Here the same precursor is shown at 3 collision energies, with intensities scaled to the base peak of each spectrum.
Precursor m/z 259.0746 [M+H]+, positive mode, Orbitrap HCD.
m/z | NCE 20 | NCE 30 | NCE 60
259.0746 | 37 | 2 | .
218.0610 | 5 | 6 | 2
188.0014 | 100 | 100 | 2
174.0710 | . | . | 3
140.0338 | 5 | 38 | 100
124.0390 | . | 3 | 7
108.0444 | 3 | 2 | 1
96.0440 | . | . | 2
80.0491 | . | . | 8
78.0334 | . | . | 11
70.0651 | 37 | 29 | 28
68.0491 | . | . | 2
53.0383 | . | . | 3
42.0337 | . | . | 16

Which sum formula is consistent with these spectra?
C10H14N2O4S
Proposed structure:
Cn1cc(S(=O)(=O)N2CCCC2)cc1C(=O)O
